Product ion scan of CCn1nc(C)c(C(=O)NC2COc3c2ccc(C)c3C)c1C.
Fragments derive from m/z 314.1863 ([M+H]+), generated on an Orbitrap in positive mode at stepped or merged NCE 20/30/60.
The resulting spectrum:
(97.0757;58) (C5H9N2+)
(119.0852;8) (C9H11+)
(123.0549;13) (C6H7N2O+)
(125.1072;39) (C7H13N2+)
(147.0805;8) (C10H11O+)
(151.0865;11) (C8H11N2O+)
(168.1133;100) (C8H14N3O+)
(314.1869;25) (C18H24N3O2+)
